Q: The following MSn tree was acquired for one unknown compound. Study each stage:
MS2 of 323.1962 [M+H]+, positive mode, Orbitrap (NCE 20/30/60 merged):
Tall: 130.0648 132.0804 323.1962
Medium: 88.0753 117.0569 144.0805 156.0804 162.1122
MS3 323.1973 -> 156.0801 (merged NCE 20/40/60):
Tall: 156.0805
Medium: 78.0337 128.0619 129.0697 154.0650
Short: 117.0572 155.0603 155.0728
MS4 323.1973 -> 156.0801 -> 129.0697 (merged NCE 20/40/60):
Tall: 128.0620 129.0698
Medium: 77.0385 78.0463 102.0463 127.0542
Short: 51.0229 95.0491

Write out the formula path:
C17H27N2O4+ -(C6H17NO4)-> C11H10N+ -(CHN)-> C10H9+
Q: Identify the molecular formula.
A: C17H26N2O4
Q: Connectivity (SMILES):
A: COCC(O)CN(CCO)CC(O)Cn1ccc2ccccc21
Q: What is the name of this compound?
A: 1-[(2-HYDROXY-3-METHOXYPROPYL)(2-HYDROXYETHYL)AMINO]-3-(1H-INDOL-1-YL)PROPAN-2-OL
